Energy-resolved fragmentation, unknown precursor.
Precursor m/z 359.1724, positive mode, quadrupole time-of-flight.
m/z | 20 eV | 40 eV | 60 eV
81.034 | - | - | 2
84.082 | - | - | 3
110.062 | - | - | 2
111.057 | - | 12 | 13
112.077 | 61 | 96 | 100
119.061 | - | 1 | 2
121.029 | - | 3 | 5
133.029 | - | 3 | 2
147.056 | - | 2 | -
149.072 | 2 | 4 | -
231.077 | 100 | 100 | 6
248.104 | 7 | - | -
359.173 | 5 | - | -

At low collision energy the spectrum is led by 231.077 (C12H11N2O3+); at high energy, 112.077 (C6H10NO+) takes over.
Adduct: [M+H]+
Fragments: 231.077 C12H11N2O3+, 112.077 C6H10NO+, 111.057 C5H7N2O+
Formula: C18H22N4O4
Smiles: CCc1nc(COc2ccc(C(=O)NC3CCN(C)C(=O)C3)cc2)no1
